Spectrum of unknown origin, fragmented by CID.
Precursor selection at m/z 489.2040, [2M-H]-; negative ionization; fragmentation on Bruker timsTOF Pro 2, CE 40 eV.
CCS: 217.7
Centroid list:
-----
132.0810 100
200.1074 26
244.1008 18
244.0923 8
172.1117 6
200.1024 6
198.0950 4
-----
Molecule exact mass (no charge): 245.1052
Annotated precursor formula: C28H29N2O6-
Fragmentation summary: 200.1074 C13H14NO-, 172.1117 C12H14N-, 132.0810 C9H10N-
State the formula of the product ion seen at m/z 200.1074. C13H14NO-
Molecular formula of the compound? C14H15NO3
Rings/DBs: 8
Detected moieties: carboxylic acid, amide, benzene ring
Assigned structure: CC1CN(C(=O)C2(C(=O)O)CC2)c2ccccc21
